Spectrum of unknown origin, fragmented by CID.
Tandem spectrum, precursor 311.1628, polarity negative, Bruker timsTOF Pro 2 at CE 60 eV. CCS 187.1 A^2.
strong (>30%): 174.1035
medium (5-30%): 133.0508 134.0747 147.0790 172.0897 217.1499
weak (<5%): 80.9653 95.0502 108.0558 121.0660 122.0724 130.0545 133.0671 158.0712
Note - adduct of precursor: [M-H]-
Neutral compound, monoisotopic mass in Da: 312.1699
Precursor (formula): C16H19N6O-
Assign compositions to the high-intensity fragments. 174.1035 C10H12N3-, 172.0897 C10H10N3-, 130.0545 C8H6N2-, 122.0724 C6H8N3-, 95.0502 C6H7O-
What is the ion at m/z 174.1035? C10H12N3-
Which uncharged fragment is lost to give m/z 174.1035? C6H7N3O
Formula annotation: C16H20N6O
Compute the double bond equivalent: 10
Substructure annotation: amide, pyrrolidine, pyrazole
Structural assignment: O=C(c1cc[nH]n1)N1CC(c2nc(C3CC3)n[nH]2)C(C2CC2)C1
